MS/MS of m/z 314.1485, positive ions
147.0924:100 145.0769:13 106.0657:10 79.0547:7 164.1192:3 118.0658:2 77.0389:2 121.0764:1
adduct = [M+H]+
formula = C15H18F3N3O
groups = amide, pyrimidine, trifluoromethyl
smiles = Cc1ncc2c(n1)CCCC2NC(=O)CC1(C(F)(F)F)CC1
name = N-(2-methyl-5,6,7,8-tetrahydroquinazolin-5-yl)-2-[1-(trifluoromethyl)cyclopropyl]acetamide
instrument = Bruker timsTOF Pro 2
collision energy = 40 eV
ccs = 168.1
